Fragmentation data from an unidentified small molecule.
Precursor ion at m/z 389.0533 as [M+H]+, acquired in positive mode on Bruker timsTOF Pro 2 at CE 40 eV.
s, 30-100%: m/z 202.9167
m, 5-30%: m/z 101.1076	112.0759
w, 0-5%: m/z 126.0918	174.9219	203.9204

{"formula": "C15H21BrN2O3S", "smiles": "CC(CS(=O)(=O)c1ccc(Br)cc1)C(=O)N1CCNCC1C", "name": "3-(4-bromobenzenesulfonyl)-2-methyl-1-(2-methylpiperazin-1-yl)propan-1-one"}
